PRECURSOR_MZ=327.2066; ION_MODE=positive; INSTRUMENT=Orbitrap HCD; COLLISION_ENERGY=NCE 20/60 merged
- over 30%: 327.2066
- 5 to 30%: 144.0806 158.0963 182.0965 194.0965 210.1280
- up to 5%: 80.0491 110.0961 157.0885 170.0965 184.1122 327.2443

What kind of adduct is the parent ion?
[M+H]+
Molecular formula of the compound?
C20H26N2O2
Biosynthetic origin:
Alkaloids > Tryptophan alkaloids
Write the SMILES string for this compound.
CCC1C2CC3C4N(C)c5ccccc5C45CC(C2C5O)N3C1O
Structure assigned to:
(+)-Ajmaline
